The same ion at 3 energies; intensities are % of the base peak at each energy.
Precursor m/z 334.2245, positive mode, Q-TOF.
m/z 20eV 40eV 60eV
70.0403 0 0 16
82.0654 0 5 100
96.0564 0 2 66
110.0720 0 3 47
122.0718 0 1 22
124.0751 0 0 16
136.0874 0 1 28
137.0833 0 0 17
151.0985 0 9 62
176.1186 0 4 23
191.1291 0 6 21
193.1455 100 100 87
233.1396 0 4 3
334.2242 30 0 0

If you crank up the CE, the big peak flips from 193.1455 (C10H17N4+) to 82.0654 (C5H8N+).
{"adduct": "[M+H]+", "fragments": "193.1455 C10H17N4+; 191.1291 C10H15N4+; 176.1186 C10H14N3+; 151.0985 C7H11N4+; 136.0874 C7H10N3+; 124.0751 C7H10NO+; 122.0718 C6H8N3+; 110.0720 C5H8N3+", "formula": "C17H27N5O2", "smiles": "CC(C)(C)C(=O)NCC(=O)N1CCC(c2nncn2C2CC2)CC1"}
